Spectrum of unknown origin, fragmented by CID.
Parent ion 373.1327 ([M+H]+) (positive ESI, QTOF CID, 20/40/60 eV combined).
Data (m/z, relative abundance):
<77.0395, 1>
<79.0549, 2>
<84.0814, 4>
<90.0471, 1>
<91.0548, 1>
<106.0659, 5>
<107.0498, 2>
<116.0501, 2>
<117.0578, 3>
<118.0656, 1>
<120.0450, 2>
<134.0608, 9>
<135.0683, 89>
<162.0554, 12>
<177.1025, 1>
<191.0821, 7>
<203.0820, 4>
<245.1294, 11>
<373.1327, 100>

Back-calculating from [M+H]+, 373.1327 - 1.0073 yields a neutral mass of 372.1254 Da.
Accurate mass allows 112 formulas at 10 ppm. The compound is C20H21ClN2O3 (+3.6 ppm, 11 rings plus double bonds).
Fragments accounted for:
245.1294 C14H17N2O2+, loss of C6H5ClO
191.0821 C10H11N2O2+, loss of C10H11ClO
162.0554 C9H8NO2+, loss of C11H14ClNO
134.0608 C8H8NO+, loss of C12H14ClNO2
106.0659 C7H8N+, loss of C13H14ClNO3
Correct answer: O=C(c1cc(C2CC2)[nH]c(=O)c1)N1CCC(Oc2ccccc2Cl)CC1 with formula C20H21ClN2O3
Remember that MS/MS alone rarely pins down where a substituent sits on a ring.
